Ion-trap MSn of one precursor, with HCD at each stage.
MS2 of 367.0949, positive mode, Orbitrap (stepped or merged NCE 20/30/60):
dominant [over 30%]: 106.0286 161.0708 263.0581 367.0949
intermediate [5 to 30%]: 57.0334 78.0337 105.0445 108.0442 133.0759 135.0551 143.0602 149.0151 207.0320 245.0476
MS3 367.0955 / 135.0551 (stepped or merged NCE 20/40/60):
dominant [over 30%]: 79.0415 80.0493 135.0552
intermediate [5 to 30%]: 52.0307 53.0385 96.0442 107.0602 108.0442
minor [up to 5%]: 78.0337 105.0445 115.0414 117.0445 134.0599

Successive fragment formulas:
C19H16ClN4O2+, minus C12H9ClN2O gives C7H7N2O+
1. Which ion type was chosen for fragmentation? [M+H]+
2. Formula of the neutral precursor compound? C19H15ClN4O2
3. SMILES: O=C(c1cccnc1)N1CC(n2nc(-c3ccc(Cl)cc3)ccc2=O)C1
